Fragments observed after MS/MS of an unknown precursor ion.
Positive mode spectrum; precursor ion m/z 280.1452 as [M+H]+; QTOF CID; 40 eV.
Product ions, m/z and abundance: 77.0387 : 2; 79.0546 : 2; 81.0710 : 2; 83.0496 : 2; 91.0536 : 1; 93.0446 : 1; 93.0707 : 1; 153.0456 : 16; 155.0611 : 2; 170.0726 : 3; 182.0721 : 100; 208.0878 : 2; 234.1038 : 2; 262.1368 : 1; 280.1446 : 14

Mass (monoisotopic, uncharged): 279.1372. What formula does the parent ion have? C17H18N3O+. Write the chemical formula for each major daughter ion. 182.0721 C11H8N3+; 170.0726 C10H8N3+; 153.0456 C10H5N2+. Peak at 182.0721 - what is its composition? C11H8N3+. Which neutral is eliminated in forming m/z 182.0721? C6H10O. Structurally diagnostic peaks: 77.0387 = phenyl. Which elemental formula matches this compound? C17H17N3O. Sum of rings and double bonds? 11. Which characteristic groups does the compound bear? nitrile, benzene ring, pyridine, pyrrolidine. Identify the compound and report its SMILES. N#Cc1cc(N2CCC3(CCOC3)C2)nc2ccccc12.
